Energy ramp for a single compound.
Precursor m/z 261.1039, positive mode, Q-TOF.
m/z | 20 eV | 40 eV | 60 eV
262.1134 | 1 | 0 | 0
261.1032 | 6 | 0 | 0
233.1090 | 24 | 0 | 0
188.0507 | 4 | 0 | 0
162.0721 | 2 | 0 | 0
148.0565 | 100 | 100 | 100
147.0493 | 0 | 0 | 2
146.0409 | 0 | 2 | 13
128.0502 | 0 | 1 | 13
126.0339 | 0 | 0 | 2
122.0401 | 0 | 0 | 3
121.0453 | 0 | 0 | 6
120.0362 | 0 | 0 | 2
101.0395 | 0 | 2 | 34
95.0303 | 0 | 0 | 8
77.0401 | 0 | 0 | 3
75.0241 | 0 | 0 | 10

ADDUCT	[M+H-NH3]+
FORMULA	C14H16FN3O2
SMILES	CCN(CC(N)=O)C(=O)Cc1c[nH]c2ccc(F)cc12
NAME	2-[N-ethyl-2-(5-fluoro-1H-indol-3-yl)acetamido]acetamide
